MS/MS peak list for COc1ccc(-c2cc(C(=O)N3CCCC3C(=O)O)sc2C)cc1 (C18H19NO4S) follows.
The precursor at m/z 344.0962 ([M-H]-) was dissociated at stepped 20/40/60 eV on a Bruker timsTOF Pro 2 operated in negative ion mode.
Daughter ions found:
strong (>30%): 187.0226 [C11H7OS-] 188.0301 [C11H8OS-] 203.0539 [C12H11OS-] 300.1069 [C17H18NO2S-] 344.0967 [C18H18NO4S-]
medium (5-30%): 154.0334 [C7H8NOS-] 284.0754 [C16H14NO2S-] 285.0837 [C16H15NO2S-]
weak (<5%): 251.0952 272.0756 [C15H14NO2S-]
